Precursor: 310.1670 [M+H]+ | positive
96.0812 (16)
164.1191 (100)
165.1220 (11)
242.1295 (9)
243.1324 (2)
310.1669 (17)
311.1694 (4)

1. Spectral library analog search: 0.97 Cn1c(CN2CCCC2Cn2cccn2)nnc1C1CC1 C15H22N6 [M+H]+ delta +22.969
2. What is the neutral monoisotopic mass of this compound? 309.1590
3. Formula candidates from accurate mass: C14H20FN5O2 (-1.2 ppm), C9H21ClFN9 (+1.5 ppm), C17H19N5O (+2.5 ppm), C16H23NO5 (+6.8 ppm); 21 CHNOPSFCl formulas within 10 ppm
4. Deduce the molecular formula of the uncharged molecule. C17H19N5O
5. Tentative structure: c1ccc(-c2nnc(CN3CCCC3Cn3cccn3)o2)cc1
6. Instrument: Bruker timsTOF Pro 2
7. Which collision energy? 20 eV
8. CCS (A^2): 173.4
